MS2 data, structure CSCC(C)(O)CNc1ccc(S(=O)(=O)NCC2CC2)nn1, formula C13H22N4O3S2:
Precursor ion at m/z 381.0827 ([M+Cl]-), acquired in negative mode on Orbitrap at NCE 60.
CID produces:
- Dominant (above 30% of base peak): 64.9697,134.0275,63.9619
- Intermediate (5-30%): 227.0597,132.0121
